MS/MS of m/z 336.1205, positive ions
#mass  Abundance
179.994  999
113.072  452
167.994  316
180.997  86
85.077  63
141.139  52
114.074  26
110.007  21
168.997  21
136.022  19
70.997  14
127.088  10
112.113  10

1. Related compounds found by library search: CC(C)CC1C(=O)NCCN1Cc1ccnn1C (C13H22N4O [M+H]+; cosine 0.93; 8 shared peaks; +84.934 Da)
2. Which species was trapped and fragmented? [M+H]+
3. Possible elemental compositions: C14H22ClNO6 (-1.0 ppm), C16H21N3OS2 (+1.8 ppm), C18H22ClNOS (+6.4 ppm), C9H18FN9S2 (+6.5 ppm), C11H19FN5O4P (-7.9 ppm); 66 CHNOPSFCl formulas within 10 ppm
4. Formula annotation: C16H21N3OS2
5. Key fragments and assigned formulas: 179.994 C8H6NS2+; 167.994 C7H6NS2+; 113.072 C5H9N2O+
6. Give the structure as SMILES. c1(-c2ncc(CN3CCNC(=O)C3CC(C)C)s2)cccs1
7. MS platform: Bruker timsTOF Pro 2
8. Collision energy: 40 eV
9. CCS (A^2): 182.6
